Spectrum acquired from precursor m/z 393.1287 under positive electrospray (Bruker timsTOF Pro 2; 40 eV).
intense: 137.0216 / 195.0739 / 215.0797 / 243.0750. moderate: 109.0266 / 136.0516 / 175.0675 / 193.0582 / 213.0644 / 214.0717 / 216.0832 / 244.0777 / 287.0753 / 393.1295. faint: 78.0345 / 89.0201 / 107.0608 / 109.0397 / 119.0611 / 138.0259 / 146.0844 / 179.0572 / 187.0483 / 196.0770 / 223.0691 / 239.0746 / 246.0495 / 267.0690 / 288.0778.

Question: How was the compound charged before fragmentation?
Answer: [M+H]+
Question: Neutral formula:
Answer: C17H15F3N6O2
Question: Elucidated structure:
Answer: COc1cc(-c2noc(C3(C(F)(F)F)CCN(c4ccccn4)C3)n2)ncn1
